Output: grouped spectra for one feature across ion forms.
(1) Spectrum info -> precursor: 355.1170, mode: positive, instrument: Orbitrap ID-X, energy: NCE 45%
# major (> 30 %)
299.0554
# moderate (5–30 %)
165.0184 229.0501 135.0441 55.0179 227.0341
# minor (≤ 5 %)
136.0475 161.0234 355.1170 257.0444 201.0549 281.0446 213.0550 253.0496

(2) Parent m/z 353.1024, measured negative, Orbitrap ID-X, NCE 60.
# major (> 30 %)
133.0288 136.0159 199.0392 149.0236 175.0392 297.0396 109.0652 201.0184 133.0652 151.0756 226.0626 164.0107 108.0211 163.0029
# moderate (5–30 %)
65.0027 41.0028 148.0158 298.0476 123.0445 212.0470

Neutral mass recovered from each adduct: 354.1097 from 355.1170 as [M+H]+; 354.1097 from 353.1024 as [M-H]-.
1. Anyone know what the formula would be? C20H18O6
2. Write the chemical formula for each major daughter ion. from the [M+H]+ precursor, 299.0554 C16H11O6+, 229.0501 C13H9O4+, 227.0341 C13H7O4+, 135.0441 C8H7O2+
3. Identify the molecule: 2,3-Dehydrokievitone
4. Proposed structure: CC(C)=CCc1c(O)cc(O)c2c(=O)c(-c3ccc(O)cc3O)coc12
5. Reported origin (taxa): Phaseolus vulgaris, Lupinus luteus and 3 more
